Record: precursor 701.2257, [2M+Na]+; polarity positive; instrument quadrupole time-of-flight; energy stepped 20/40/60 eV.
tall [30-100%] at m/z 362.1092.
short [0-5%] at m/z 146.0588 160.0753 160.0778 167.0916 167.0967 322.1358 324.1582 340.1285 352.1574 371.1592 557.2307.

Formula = C16H16F3N3O2
Name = 6,7-dimethoxy-2-[4-(trifluoromethyl)pyrimidin-2-yl]-1,2,3,4-tetrahydroisoquinoline
Smiles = COc1cc2c(cc1OC)CN(c1nccc(C(F)(F)F)n1)CC2
